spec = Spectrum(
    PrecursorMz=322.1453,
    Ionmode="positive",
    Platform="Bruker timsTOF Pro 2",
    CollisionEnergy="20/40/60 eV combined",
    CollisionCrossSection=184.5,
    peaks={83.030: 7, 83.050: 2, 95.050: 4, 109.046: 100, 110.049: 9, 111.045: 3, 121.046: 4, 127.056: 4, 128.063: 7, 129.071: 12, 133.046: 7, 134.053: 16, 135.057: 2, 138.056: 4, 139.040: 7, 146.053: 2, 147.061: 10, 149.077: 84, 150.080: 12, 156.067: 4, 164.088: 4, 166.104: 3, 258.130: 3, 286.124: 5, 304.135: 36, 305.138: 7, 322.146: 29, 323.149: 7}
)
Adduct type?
[M+H]+
What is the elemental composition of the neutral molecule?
C17H20FNO4
Top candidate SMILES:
O=C(NC1CC(c2ccccc2F)C1)C1=CC(O)C(O)C(O)C1
